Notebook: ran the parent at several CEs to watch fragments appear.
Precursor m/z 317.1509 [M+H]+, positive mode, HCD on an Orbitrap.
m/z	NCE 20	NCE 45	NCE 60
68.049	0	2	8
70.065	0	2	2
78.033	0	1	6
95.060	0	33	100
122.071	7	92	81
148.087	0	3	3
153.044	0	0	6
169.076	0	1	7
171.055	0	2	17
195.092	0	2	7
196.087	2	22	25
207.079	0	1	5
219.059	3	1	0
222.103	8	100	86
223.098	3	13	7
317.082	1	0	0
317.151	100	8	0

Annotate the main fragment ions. 223.098 C13H11N4+; 222.103 C14H12N3+; 196.087 C12H10N3+; 122.071 C6H8N3+
Molecular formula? C18H16N6
Proposed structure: N#Cc1cc2ccccc2nc1N1CCN(c2ccncn2)CC1
